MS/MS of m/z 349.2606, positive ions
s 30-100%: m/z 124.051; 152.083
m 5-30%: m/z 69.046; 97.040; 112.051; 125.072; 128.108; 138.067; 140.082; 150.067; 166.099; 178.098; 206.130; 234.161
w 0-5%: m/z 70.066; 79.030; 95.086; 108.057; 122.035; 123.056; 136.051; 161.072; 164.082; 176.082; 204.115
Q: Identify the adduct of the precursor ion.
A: [M+H]+
Q: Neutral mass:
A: 348.2525
Q: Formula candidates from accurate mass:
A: C12H32N10S (+0.3 ppm), C16H33FN4O3 (-1.0 ppm), C19H32N4O2 (+2.3 ppm), C17H37N2O3P (-2.5 ppm), C24H32N2 (-9.3 ppm); 13 CHNOPSFCl formulas within 10 ppm
Q: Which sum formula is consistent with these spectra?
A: C19H32N4O2
Q: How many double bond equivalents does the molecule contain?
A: 6
Q: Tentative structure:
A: CCn1ccnc(N2CCC(CCN3CC(C)OC(C)C3)CC2)c1=O
Q: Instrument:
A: Bruker timsTOF Pro 2
Q: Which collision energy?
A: 60 eV
Q: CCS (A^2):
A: 180.9
